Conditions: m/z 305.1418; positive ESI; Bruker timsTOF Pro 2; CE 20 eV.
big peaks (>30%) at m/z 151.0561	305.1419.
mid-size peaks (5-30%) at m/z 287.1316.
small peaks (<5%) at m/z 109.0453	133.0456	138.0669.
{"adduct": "[M+H]+", "formula": "C15H17FN4O2", "precursor_ion": "C15H18FN4O2+", "smiles": "c1cc(F)cc(C(=O)NC2CCOC2c2ncn[nH]2)c1CC"}
